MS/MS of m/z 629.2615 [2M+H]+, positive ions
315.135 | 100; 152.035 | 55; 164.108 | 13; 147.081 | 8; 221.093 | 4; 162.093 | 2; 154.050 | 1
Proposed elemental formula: C17H18N2O4
MS2 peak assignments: 315.135 C17H19N2O4+, 164.108 C10H14NO+, 152.035 C7H6NO3+
Structure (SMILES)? COc1cc(=O)[nH]cc1C(=O)N1CCCC1c1ccc(O)cc1
Which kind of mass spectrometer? Bruker timsTOF Pro 2
Energy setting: 20/40/60 eV combined
CCS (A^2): 236.7
